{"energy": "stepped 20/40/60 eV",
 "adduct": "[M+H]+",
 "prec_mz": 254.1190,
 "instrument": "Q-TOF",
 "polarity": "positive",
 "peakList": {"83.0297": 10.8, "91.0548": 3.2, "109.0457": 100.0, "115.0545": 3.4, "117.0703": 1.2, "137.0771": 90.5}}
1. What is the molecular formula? C13H16FNO3
2. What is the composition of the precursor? C13H17FNO3+
3. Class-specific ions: 109.0457 = fluorobenzyl
4. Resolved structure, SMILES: CC(NC(=O)C(C)(C)c1ccccc1F)C(=O)O
